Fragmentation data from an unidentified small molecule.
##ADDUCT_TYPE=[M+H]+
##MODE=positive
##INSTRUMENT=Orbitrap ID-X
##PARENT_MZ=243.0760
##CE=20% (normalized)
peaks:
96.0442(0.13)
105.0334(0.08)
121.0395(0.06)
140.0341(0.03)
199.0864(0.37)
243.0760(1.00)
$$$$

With [M+H]+ as the ion type, we get M = 243.0760 - 1.0073 = 242.0687.
There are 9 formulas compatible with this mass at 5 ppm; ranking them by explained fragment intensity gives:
C13H10N2O3 -1.7 ppm, 100%
C5H12ClFN6O2 -2.9 ppm, 76%
C8H11ClN6O +1.8 ppm, 41%
Top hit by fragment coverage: C13H10N2O3 [-1.7 ppm, RDBE 10]
Candidate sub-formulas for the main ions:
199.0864 C12H11N2O+, loss of carbon dioxide (CO2)
121.0395 C6H5N2O+, loss of C7H6O2
105.0334 C7H5O+, loss of C6H6N2O2; benzoyl
96.0442 C5H6NO+, loss of C8H5NO2
The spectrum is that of 3-benzamidopyridine-4-carboxylic acid, C13H10N2O3, SMILES O=C(Nc1cnccc1C(=O)O)c1ccccc1.
